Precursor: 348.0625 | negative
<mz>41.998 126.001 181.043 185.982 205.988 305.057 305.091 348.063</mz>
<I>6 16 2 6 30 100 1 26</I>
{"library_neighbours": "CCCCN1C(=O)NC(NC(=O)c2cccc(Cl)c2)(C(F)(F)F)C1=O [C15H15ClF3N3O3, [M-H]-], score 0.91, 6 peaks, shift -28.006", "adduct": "[M-H]-", "neutral_mass": "349.0708", "formula": "C13H14F3N3O3S", "fragments": "305.057 C12H12F3N2O2S-; 41.998 CNO-", "diagnostic_ions": "41.998 = cyanate", "smiles": "CC(C)CN1C(=O)NC(NC(=O)c2cccs2)(C(F)(F)F)C1=O", "instrument": "Orbitrap ID-X", "collision_energy": "NCE 20"}
